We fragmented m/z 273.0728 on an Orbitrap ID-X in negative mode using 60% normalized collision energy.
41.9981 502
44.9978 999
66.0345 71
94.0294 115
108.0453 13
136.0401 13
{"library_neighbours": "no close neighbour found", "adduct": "[M+HCOO]-", "formula": "C9H12N2O5", "diagnostic_ions": "41.9981 = cyanate", "class": "Pyrimidine nucleosides / Pyrimidine 2-deoxyribonucleosides", "np_class": "Carbohydrates / Nucleosides / Pyrimidine nucleos(t)ides", "name": "2'-DEOXYURIDINE", "smiles": "O=c1ccn(C2CC(O)C(CO)O2)c(=O)[nH]1"}
